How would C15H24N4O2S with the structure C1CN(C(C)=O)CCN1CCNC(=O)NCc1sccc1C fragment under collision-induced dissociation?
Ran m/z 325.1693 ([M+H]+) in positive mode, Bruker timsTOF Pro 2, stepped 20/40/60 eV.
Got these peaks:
**faint [below 5%]** 113.108 [C6H13N2+], 77.039
**moderate [5-30%]** 325.170 [C15H25N4O2S+], 197.075 [C9H13N2OS+], 172.145 [C8H18N3O+], 156.113 [C7H14N3O+], 155.082 [C7H11N2O2+], 113.071 [C5H9N2O+], 113.023, 112.076 [C6H10NO+]
**intense [above 30% of base peak]** 198.124 [C9H16N3O2+], 111.026 [C6H7S+]
